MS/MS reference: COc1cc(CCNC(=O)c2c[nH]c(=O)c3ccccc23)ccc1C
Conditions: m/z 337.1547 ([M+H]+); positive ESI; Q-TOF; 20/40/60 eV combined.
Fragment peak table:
89.039 115
91.055 45
116.052 28
117.034 26
117.071 27
119.087 40
134.073 30
144.045 133
149.097 178
166.123 73
172.041 999
337.156 58
